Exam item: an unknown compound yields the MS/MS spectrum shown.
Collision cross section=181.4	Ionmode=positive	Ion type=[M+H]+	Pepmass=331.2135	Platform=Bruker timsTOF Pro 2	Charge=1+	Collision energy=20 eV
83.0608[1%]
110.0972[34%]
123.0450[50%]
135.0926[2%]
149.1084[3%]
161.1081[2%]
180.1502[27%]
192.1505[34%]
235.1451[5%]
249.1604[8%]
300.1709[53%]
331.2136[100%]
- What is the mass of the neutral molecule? 330.2056
- What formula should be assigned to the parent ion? C18H27N4O2+
- Peak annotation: 300.1709 C17H22N3O2+; 192.1505 C11H18N3+; 180.1502 C10H18N3+; 123.0450 C7H7O2+; 110.0972 C7H12N+
- What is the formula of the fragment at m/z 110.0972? C7H12N+
- What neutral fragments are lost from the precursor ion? CH5N (methylamine) to 300.1709
- Based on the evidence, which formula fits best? C18H26N4O2
- Sum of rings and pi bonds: 8
- Which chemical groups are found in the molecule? amide; tertiary amine; piperidine; furan; pyrazole
- Write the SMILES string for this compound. Cc1coc(C)c1C(=O)NCC1CCCN(C)C1c1ccnn1C
